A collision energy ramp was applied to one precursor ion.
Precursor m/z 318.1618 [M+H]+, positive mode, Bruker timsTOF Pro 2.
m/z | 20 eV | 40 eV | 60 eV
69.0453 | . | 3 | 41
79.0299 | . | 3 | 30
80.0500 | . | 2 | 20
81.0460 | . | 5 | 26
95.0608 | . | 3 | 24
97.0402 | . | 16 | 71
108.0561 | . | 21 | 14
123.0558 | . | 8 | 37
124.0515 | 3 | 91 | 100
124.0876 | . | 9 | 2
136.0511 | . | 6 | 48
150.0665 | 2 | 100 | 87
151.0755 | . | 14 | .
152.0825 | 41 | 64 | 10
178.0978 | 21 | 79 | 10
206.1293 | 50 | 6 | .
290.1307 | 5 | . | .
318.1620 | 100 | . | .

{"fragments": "206.1293 C11H16N3O+, 178.0978 C9H12N3O+, 150.0665 C7H8N3O+, 123.0558 C6H7N2O+, 108.0561 C5H6N3+, 97.0402 C4H5N2O+, 95.0608 C5H7N2+, 80.0500 C5H6N+", "formula": "C17H20FN3O2", "smiles": "CCOc1nccnc1N1CCC(Oc2ccc(F)cc2)CC1"}
